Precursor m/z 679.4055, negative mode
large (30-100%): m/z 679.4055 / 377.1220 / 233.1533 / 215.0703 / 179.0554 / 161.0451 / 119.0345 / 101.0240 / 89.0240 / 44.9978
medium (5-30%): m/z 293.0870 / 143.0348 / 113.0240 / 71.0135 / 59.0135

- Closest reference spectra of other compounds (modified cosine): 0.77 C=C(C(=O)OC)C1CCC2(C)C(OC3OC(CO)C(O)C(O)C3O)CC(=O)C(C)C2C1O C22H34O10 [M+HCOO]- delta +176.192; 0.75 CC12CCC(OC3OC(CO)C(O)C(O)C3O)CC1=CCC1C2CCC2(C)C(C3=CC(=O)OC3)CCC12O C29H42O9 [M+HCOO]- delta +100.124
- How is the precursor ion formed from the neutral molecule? [M+HCOO]-
- Molecular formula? C36H58O9
- Composition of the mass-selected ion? C37H59O11-
- Label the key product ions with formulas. 233.1533 C15H21O2-, 179.0554 C6H11O6-, 119.0345 C4H7O4-, 89.0240 C3H5O3-, 44.9978 CHO2-
- Which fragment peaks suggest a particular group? 113.0240 = hexuronic-acid or hexose ring fragment, 59.0135 = acetate or sugar cross-ring ion
- Biosynthetic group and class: Terpenoids / Triterpenoids / Cucurbitane triterpenoids
- Library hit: Momordicoside L
- Output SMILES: CC(CC=CC(C)(C)O)C1CCC2(C)C3C(OC4OC(CO)C(O)C(O)C4O)C=C4C(CCC(O)C4(C)C)C3(C=O)CCC12C
- Genus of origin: Momordica
- Instrument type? Orbitrap ID-X
- Energy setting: 20% (normalized)
